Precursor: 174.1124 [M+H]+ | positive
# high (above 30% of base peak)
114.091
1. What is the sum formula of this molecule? C8H15NO3
2. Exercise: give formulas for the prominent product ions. 114.091 C6H12NO+
3. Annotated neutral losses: C2H4O2 (acetic acid) to 114.091
4. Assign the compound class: Fatty Acyls / Fatty acids and conjugates
5. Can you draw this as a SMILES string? CC(=O)NCCCCCC(=O)O
6. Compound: 6-Acetamidohexanoic acid
7. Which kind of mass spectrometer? Orbitrap ID-X
8. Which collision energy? NCE 20
